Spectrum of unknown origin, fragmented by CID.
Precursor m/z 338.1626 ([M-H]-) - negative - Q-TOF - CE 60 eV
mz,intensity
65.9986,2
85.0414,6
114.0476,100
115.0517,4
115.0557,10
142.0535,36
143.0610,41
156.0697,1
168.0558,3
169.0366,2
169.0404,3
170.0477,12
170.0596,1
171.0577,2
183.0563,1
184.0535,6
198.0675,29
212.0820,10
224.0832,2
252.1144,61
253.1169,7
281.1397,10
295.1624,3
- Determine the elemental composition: C18H21N5O2
- Library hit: 1-[1-(3-phenyl-1H-pyrazole-4-carbonyl)piperidin-3-yl]imidazolidin-2-one
- Proposed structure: O=C(c1c[nH]nc1-c1ccccc1)N1CCCC(N2CCNC2=O)C1
